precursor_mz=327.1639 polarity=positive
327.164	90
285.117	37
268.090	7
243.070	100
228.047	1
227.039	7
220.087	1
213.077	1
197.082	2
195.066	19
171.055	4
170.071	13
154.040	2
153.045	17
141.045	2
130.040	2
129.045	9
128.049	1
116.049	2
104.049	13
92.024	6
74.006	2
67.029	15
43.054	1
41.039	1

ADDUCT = [M+H]+
FORMULA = C18H22N4S
NEUTRAL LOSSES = C3H6 (propene) to 285.117
SMILES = CCCN(CCC)c1nc(SC)nc(-c2ccccc2)c1C#N
INSTRUMENT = Orbitrap ID-X, MSn scans merged into one pseudo-MS2
COLLISION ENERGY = NCE 20/40/45/60 merged
